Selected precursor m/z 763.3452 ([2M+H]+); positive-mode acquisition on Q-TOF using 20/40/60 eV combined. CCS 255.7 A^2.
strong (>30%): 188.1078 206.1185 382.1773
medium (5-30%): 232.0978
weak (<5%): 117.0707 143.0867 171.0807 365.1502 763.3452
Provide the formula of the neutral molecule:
C21H23N3O4
Predicted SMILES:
NC(=O)c1ccc(CNC(=O)N2CCC(c3ccccc3C(=O)O)CC2)cc1
